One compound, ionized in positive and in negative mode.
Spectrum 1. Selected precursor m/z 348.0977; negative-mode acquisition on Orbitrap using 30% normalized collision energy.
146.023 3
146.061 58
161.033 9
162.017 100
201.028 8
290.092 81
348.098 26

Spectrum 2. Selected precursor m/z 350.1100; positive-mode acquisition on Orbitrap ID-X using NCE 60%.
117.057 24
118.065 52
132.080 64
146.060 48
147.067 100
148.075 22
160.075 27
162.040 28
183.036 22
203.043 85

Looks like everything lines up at 349.1050 from 348.0977 as [M-H]-; 349.1027 from 350.1100 as [M+H]+ neutral.
FORMULA: C17H14F3N3O2
FRAGMENTS: from the [M-H]- precursor, 290.092 C15H11F3N3-; 201.028 C8H4F3N2O-; 161.033 C6H4F3N2-; 146.061 C9H8NO-
NAME: EiM08-38345
SMILES: Cn1ccc2c(OCC(=O)Nc3ccc(C(F)(F)F)nc3)cccc21
